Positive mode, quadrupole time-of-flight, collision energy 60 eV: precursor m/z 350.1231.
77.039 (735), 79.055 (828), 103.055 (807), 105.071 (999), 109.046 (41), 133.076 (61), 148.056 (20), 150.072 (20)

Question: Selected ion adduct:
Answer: [M+H]+
Question: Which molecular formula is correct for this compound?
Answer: C18H20FNO3S
Question: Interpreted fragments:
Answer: 109.046 C7H6F+
Question: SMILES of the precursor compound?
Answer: CCc1ccc(S(=O)(=O)N2CCOCC2c2cccc(F)c2)cc1
